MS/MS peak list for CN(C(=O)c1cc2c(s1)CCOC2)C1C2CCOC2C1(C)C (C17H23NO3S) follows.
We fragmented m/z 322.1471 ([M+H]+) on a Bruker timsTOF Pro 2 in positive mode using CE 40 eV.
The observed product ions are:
STRONG [> 30 %]: m/z 97.066	107.086	125.097	137.007	167.017
MEDIUM [5–30 %]: m/z 67.055	69.071	79.055	81.070	83.050	83.086	91.055	95.086	97.102	105.070	111.026	198.059
WEAK [≤ 5 %]: m/z 77.039	109.012	169.012
CCS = 177.7
